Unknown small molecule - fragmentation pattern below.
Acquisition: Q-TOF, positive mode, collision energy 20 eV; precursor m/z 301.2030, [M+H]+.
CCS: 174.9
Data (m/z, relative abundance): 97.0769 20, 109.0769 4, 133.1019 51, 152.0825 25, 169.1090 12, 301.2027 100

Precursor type [M+H]+; M(neutral) = 301.2030 - 1.0073 = 300.1957 Da.
Neutral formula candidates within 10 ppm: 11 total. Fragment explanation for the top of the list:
C9H26ClFN8 +1.4 ppm, 68%
C14H25FN4O2 -1.4 ppm, 100%
C17H24N4O +2.4 ppm, 100%
C10H21FN10 +7.5 ppm, 67%
C14H28N4OS -8.9 ppm, 100%
Rather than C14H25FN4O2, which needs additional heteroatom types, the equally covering C17H24N4O is selected (+2.4 ppm, RDBE 8).
Major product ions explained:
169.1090 C7H13N4O+, loss of C10H12
152.0825 C7H10N3O+, loss of C10H15N
133.1019 C10H13+, loss of C7H12N4O
109.0769 C6H9N2+, loss of C11H16N2O
97.0769 C5H9N2+, loss of C12H16N2O
This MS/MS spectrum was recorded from n1(C)nc(C)cc1CNC(=O)NC(C)c1cccc(C)c1C, which has the formula C17H24N4O.
